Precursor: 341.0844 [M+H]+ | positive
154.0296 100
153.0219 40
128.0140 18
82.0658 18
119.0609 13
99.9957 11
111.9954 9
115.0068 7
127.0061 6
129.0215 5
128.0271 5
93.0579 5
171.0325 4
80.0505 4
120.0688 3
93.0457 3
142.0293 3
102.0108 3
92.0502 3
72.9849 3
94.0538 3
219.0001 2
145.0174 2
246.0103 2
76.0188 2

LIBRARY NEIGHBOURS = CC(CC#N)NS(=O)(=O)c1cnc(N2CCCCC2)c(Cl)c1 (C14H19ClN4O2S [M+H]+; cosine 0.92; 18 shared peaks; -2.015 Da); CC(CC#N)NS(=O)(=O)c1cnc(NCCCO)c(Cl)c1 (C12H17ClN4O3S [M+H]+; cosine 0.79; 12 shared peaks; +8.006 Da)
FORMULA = C14H17ClN4O2S
SMILES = CC(CC#N)NS(=O)(=O)c1cnc(N2CC=CCC2)c(Cl)c1
INSTRUMENT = Bruker timsTOF Pro 2
COLLISION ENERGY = 60 eV
CCS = 179.3
